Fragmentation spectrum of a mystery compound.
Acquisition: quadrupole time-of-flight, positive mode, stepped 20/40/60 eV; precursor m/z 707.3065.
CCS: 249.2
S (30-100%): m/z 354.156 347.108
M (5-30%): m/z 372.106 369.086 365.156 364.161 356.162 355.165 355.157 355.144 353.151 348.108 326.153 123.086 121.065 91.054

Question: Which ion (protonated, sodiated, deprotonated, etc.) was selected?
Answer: [2M+H]+
Question: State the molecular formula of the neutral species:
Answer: C18H19N5O3
Question: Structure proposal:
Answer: Cc1ccc(NC(=O)Cc2cc(OC)ccc2OC)cc1-n1cnnn1
Question: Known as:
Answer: 2-(2,5-dimethoxyphenyl)-N-[4-methyl-3-(1H-1,2,3,4-tetrazol-1-yl)phenyl]acetamide
